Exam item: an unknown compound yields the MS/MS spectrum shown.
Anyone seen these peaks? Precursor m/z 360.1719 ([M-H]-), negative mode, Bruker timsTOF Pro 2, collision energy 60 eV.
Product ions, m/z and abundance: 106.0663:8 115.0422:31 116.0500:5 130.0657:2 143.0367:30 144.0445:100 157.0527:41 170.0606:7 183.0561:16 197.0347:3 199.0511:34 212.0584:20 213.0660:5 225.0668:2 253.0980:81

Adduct [M-H]- -> M = 360.1719 + 1.0073 = 361.1792 Da
Formula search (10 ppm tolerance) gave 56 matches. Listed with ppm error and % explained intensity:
C13H25FN7O2P +0.1 ppm, 98%
C22H23N3O2 +0.4 ppm, 98%
C19H24FN3O3 -2.8 ppm, 98%
C20H28NO3P -4.2 ppm, 77%
C12H24FN9OS -4.6 ppm, 90%
Coverage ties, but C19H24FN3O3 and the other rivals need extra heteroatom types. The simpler C22H23N3O2 is right (+0.4 ppm; RDBE 13).
Peak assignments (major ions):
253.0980 C15H13N2O2-, loss of C7H9N
212.0584 C12H8N2O2-, loss of C10H14N
199.0511 C11H7N2O2-, loss of C11H15N
183.0561 C11H7N2O-, loss of C11H15NO
170.0606 C11H8NO-, loss of C11H14N2O
144.0445 C9H6NO-, loss of C13H16N2O
143.0367 C9H5NO-, loss of C13H17N2O
115.0422 C8H5N-, loss of C14H17N2O2
106.0663 C7H8N-, loss of C15H14N2O2
The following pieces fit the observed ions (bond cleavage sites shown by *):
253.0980 *C1CCN(C(=O)c2cc(=O)c3ccccc3[nH]2)CC1
144.0445 *c1cc(=O)c2ccccc2[nH]1
143.0367 *c1cc(=O)c2ccccc2[nH]1
106.0663 *Nc1ccccc1C
What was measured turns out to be c1(NC2CCN(C(=O)c3cc(=O)c4ccccc4[nH]3)CC2)ccccc1C, i.e. C22H23N3O2.
